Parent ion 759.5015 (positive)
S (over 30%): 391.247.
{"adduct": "[2M+Na]+", "formula": "C22H32N4O", "instrument": "Bruker timsTOF Pro 2", "collision_energy": "20/40/60 eV combined"}
